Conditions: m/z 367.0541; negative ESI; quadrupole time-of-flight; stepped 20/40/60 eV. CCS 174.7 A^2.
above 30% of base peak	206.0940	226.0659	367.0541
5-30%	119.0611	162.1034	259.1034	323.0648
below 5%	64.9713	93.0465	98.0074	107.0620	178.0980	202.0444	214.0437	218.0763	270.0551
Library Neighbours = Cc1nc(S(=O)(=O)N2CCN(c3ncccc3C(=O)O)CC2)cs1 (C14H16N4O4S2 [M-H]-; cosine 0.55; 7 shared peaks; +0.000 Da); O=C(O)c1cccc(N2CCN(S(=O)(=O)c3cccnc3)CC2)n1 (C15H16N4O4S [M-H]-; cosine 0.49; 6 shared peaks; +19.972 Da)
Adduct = [M-H]-
Candidate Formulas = C14H16N4O4S2 (+0.2 ppm), C11H9FN8O6 (-4.2 ppm), C9H18ClFN2O10 (-5.5 ppm), C10H13F5N2O7 (-7.9 ppm), C8H16ClF3N6O3S (-8.5 ppm); 177 CHNOPSFCl formulas within 10 ppm
Formula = C14H16N4O4S2
Fragments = 323.0648 C13H15N4O2S2-, 226.0659 C9H12N3O2S-, 206.0940 C10H12N3O2-, 162.1034 C9H12N3-, 119.0611 C7H7N2-
Smiles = Cc1nc(S(=O)(=O)N2CCN(c3cccc(C(=O)O)n3)CC2)cs1
